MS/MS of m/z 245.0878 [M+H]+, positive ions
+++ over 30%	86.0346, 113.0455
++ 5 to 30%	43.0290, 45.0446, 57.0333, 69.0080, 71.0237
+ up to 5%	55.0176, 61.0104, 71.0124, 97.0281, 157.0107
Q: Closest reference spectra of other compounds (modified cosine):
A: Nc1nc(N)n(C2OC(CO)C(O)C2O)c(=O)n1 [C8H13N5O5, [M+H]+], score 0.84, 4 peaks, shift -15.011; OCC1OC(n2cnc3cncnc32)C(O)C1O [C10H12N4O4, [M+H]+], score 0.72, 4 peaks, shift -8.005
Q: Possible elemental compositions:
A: C6H14F2N4O2S (-0.1 ppm), C8H12N4O5 (-1.0 ppm), C8H18ClFN2OS (-2.9 ppm), C10H19Cl2FO (+3.4 ppm), C9H13FN4OS (+4.6 ppm); 11 CHNOPSFCl formulas within 5 ppm
Q: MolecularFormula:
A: C8H12N4O5
Q: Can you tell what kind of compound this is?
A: Organooxygen compounds / Carbohydrates and carbohydrate conjugates
Q: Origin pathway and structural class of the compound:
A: Carbohydrates / Nucleosides / Purine nucleos(t)ides
Q: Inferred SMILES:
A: Nc1ncn(C2OC(CO)C(O)C2O)c(=O)n1
Q: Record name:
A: 5-azacytidine
Q: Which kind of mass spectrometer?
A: Orbitrap ID-X
Q: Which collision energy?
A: NCE 60
